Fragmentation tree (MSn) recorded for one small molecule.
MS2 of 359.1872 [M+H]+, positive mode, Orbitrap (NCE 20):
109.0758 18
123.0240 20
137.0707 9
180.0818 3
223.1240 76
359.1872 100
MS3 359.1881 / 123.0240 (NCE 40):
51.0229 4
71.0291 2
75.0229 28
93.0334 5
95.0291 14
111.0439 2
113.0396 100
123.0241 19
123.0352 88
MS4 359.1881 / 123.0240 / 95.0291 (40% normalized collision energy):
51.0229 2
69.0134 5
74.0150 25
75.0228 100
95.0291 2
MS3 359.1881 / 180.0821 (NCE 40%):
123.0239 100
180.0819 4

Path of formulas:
C19H24FN4O2+, minus C12H20N4O gives C7H4FO+, minus CO gives C6H4F+
C19H24FN4O2+, minus C9H13N3O gives C10H11FNO+
formula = C19H23FN4O2
smiles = Cc1n[nH]c(C)c1CC(=O)N1CCCN(C(=O)c2ccc(F)cc2)CC1
